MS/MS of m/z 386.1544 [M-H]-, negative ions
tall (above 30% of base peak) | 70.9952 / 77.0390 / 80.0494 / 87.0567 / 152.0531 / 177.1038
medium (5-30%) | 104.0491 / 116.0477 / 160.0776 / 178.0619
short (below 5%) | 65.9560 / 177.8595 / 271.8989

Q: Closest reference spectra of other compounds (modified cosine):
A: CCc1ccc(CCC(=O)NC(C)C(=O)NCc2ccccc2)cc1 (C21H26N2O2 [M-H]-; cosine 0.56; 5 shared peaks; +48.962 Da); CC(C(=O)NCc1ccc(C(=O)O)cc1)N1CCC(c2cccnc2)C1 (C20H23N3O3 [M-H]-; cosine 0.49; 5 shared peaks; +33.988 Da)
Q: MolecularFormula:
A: C20H25N3O3S
Q: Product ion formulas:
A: 177.1038 C10H13N2O-; 160.0776 C10H10NO-; 152.0531 C8H10NS-; 104.0491 C7H6N-; 87.0567 C3H7N2O-; 80.0494 C5H6N-; 77.0390 C6H5-
Q: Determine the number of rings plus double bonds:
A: 10
Q: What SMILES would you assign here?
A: Cc1csc(C2CCCN(C(C)C(=O)NCc3ccc(C(=O)O)cc3)C2)n1
Q: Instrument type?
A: Bruker timsTOF Pro 2
Q: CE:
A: 60 eV
Q: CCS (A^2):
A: 214.6
